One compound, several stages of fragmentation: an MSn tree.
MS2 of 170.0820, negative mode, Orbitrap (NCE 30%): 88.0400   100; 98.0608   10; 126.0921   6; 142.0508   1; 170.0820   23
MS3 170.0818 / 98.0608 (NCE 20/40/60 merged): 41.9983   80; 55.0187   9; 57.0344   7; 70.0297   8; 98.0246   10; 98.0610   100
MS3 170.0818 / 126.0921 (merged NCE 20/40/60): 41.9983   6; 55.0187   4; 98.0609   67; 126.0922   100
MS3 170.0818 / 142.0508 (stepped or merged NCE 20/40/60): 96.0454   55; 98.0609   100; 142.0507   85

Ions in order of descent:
C8H12NO3-, minus C3H4O2 gives C5H8NO-
C8H12NO3-, minus CO2 gives C7H12NO-
C8H12NO3-, minus C2H4 gives C6H8NO3-
Question: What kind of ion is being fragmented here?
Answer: [M-H]-
Question: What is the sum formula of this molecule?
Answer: C8H13NO3
Question: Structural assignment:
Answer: CC(NC(=O)C1CCC1)C(=O)O
